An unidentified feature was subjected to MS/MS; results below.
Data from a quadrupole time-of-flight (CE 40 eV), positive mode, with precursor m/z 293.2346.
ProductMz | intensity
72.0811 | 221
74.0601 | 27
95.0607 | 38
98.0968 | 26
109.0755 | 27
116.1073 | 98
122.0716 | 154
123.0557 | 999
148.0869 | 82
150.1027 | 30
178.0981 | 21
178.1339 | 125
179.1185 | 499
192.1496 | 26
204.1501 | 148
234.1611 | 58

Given [M+H]+, one obtains M = 293.2346 - 1.0073 = 292.2273 Da.
Entry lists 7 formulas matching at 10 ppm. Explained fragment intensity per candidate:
C13H29FN4O2 -0.4 ppm, 14%
C14H33N2O2P -2.2 ppm, 14%
C16H28N4O +3.5 ppm, 90%
C13H32N4OS -8.1 ppm, 14%
C9H25FN10 +8.7 ppm, 24%
Record: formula C16H28N4O; mass accuracy +3.5 ppm; RDBE 5; chosen by fragment support.
Key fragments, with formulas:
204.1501 C12H18N3+, loss of C4H11NO
179.1185 C10H15N2O+, loss of C6H14N2
123.0557 C6H7N2O+, loss of C10H22N2
122.0716 C6H8N3+, loss of C10H21NO
72.0811 C4H10N+, loss of C12H19N3O
Fragment-to-structure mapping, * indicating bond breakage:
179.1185 *C(=O)c1cnn(CC(C)C)c1CC
123.0557 *C(=O)c1cnn(*)c1CC
Compound: 5-ethyl-1-(2-methylpropyl)-N-[1-(propan-2-yl)azetidin-3-yl]-1H-pyrazole-4-carboxamide. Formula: C16H28N4O. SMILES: CC(C)N1CC(NC(=O)c2cnn(CC(C)C)c2CC)C1.
